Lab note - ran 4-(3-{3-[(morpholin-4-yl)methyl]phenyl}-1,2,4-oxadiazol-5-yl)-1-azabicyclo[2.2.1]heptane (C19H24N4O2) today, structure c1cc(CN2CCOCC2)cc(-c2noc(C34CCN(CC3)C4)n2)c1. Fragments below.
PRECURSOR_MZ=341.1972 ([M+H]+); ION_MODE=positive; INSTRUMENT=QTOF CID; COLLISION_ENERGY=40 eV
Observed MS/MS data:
86.0595=0.053 96.0812=0.399 108.0444=0.097 110.0603=0.157 124.0765=0.589 131.0608=0.075 145.0769=0.130 157.0766=0.121 197.1071=0.123 226.1344=0.241 254.1293=1.000 341.1968=0.131
